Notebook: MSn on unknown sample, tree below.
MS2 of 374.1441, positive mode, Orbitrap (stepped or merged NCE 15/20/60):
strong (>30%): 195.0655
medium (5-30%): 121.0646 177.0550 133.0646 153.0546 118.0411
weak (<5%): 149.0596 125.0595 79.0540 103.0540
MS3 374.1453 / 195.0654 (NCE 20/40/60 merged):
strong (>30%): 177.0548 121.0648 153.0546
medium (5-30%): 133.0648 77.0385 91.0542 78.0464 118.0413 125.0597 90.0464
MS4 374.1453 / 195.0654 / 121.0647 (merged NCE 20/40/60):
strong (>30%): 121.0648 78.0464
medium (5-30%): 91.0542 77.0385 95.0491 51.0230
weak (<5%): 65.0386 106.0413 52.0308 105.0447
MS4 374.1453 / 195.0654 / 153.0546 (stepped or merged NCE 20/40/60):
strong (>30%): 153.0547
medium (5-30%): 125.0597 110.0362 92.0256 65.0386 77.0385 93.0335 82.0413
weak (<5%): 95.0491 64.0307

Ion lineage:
C16H24NO9+, minus C6H13NO5 gives C10H11O4+, minus C2H2O3 gives C8H9O+
C16H24NO9+, minus C6H13NO5 gives C10H11O4+, minus C2H2O gives C8H9O3+
Precursor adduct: [M+NH4]+
Elemental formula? C16H20O9
What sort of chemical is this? Carbohydrates and carbohydrate conjugates
Molecular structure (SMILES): COc1ccc(C=CC(=O)O)c(OC2OC(CO)C(O)C(O)C2O)c1
Typical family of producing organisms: Asteraceae
